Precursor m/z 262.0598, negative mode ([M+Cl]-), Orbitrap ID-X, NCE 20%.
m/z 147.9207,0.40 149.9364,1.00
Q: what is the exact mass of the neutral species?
227.0906
Which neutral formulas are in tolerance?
C7H15F2N3OS (0.0 ppm), C9H13N3O4 (-0.9 ppm), C9H19ClFNS (-3.0 ppm)
Chemical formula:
C9H13N3O4
